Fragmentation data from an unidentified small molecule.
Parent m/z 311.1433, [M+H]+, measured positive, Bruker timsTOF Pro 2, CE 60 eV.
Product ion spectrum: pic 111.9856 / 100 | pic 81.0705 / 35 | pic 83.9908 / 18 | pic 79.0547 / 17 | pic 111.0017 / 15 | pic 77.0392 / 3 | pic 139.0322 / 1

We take [M+H]+, so the intact neutral weighs 311.1433 - 1.0073 = 310.1360 Da.
formula_candidates=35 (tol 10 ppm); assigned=C15H22N2O3S; error=+2.9 ppm; rdbe=6
MS2 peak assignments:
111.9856 C4H2NOS+, loss of C11H21NO2
111.0017 C4H3N2S+, loss of C11H20O3
83.9908 C3H2NS+, loss of C12H21NO3
81.0705 C6H9+, loss of C9H14N2O3S
79.0547 C6H7+, loss of C9H16N2O3S
Assigned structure CCOC(=O)C1CCC(N(CC)C(=O)c2cscn2)CC1; molecular formula C15H22N2O3S.
